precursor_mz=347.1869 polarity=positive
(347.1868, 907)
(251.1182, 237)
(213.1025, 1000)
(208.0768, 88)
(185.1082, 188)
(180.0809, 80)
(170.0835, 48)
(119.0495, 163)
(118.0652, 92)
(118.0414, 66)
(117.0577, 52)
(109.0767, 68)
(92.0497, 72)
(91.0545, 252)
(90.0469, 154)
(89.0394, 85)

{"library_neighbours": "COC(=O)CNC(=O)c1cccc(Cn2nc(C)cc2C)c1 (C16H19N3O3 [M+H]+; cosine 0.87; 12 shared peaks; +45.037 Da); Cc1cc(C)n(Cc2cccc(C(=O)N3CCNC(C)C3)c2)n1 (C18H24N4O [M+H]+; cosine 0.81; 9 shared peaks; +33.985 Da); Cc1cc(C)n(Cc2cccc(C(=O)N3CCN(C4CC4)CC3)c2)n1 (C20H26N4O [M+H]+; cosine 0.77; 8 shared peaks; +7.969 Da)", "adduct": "[M+H]+", "candidate_formulas": "C21H22N4O (+0.8 ppm), C11H20F2N10O (+1.9 ppm), C10H25ClF2N8O (-3.4 ppm), C16H22F4N4 (+4.5 ppm); 46 CHNOPSFCl formulas within 10 ppm", "formula": "C21H22N4O", "precursor_ion": "C21H23N4O+", "diagnostic_ions": "91.0545 = benzyl/tropylium", "rdbe": "13", "smiles": "Cc1cc(C)n(Cc2cccc(C(=O)NC3CC3c3cccnc3)c2)n1", "instrument": "Bruker timsTOF Pro 2", "collision_energy": "20/40/60 eV combined", "ccs": "178.3"}
